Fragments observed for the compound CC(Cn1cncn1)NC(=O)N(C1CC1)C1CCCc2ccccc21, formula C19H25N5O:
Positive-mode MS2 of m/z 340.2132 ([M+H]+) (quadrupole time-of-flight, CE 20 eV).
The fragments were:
30-100%: m/z 141.1027 [C7H13N2O+] 271.1808 [C17H23N2O+]
5-30%: m/z 127.0983 [C5H11N4+] 131.0859 [C10H11+] 210.1353 [C9H16N5O+]
0-5%: m/z 153.0774 [C6H9N4O+] 340.2140 [C19H26N5O+]
